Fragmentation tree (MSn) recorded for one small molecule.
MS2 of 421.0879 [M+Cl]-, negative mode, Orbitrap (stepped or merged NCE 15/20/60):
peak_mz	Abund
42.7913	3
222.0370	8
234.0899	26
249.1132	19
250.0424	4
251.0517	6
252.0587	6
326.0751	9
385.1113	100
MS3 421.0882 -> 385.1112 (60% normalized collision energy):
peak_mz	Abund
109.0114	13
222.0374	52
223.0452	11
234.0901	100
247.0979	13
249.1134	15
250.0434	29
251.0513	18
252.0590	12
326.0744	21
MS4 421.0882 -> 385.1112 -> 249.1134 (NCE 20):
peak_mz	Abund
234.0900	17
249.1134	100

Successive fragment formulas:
C22H18ClN4OS- -(ClH)-> C22H17N4OS-
What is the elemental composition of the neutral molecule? C22H18N4OS. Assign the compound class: Thioethers / Aryl thioethers. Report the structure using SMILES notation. C(=O)(NC)c1ccccc1Sc1ccc2c(C=Cc3ccccn3)n[nH]c2c1. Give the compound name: Axitinib.
